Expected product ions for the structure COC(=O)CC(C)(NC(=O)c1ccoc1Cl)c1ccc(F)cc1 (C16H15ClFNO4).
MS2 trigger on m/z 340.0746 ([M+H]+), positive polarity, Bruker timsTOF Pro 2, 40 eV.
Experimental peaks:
146.0010 100
128.9733 99 C5H2ClO2+
180.0527 15
135.0599 7 C9H8F+
130.1010 5
133.0459 3 C9H6F+
CCS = 253.5
